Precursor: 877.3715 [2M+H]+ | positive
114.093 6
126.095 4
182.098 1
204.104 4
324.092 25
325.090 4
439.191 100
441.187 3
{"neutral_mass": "438.1825", "formula": "C21H30N2O6S", "precursor_ion": "C42H61N4O12S2+", "fragments": "114.093 C6H12NO+", "smiles": "C1CC(NC(=O)c2ccc(CN3CC(C)OC(C)C3)cc2)(C(=O)OC)CCS1(=O)=O", "instrument": "Bruker timsTOF Pro 2", "collision_energy": "60 eV", "ccs": "284.5"}
